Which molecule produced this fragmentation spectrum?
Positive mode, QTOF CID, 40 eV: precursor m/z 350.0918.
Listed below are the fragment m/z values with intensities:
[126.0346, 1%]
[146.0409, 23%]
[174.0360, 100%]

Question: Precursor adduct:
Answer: [M+H]+
Question: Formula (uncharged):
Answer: C17H11F4N3O
Question: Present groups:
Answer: amide, benzene ring, pyridine, trifluoromethyl, aryl fluoride
Question: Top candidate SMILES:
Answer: O=C(c1cc(F)cc2cccnc12)N(CC(F)(F)F)c1ccccn1
